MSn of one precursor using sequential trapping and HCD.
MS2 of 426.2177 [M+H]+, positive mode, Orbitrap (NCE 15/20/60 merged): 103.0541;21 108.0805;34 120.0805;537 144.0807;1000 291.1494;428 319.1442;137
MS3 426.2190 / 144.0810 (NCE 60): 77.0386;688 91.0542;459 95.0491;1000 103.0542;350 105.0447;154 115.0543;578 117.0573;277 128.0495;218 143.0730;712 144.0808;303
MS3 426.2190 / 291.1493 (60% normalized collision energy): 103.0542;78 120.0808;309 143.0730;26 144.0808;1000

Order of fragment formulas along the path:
C27H28N3O2+, minus C17H18N2O2 gives C10H10N+
C27H28N3O2+, minus C8H9NO gives C19H19N2O+
FORMULA: C27H27N3O2
NAME: pf74
SMILES: Cc1[nH]c2ccccc2c1CC(=O)NC(Cc1ccccc1)C(=O)N(C)c1ccccc1
